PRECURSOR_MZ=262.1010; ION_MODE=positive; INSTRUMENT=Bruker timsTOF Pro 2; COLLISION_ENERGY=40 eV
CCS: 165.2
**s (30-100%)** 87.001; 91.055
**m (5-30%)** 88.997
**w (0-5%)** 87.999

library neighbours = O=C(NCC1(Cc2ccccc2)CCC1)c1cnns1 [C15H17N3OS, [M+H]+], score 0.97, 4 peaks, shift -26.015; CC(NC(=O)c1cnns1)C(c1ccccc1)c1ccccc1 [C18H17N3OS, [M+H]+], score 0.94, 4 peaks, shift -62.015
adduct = [M+H]+
formula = C13H15N3OS
fragments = 91.055 C7H7+; 87.001 C2H3N2S+
diagnostic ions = 91.055 = benzyl/tropylium
smiles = c1ccccc1C(CCC)NC(=O)c1cnns1
